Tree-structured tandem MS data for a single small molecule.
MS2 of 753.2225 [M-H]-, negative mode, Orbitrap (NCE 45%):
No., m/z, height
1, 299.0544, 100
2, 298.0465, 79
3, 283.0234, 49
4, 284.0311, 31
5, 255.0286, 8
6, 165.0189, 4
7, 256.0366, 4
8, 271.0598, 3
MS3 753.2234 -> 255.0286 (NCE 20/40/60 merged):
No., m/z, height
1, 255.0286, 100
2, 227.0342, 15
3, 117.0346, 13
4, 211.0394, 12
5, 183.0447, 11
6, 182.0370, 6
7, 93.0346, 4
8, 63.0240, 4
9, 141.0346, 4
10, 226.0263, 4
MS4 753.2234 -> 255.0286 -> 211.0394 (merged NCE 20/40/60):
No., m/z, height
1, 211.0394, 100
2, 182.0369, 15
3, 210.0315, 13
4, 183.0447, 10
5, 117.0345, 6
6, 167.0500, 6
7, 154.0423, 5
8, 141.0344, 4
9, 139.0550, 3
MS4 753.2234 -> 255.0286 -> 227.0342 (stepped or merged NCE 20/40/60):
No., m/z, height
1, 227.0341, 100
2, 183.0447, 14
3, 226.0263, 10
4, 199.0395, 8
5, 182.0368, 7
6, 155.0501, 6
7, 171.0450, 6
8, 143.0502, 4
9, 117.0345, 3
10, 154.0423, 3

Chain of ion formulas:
C34H41O19- -(C20H34O14)-> C14H7O5- -(CO2)-> C13H7O3-
C34H41O19- -(C20H34O14)-> C14H7O5- -(CO)-> C13H7O4-
Q: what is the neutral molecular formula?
C34H42O19
Molecule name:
Catharticin
Structure, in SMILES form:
COc1cc(O)c2c(=O)c(OC3OC(COC4OC(C)C(O)C(OC5OC(C)C(O)C(O)C5O)C4O)C(O)C(O)C3O)c(-c3ccc(O)cc3)oc2c1
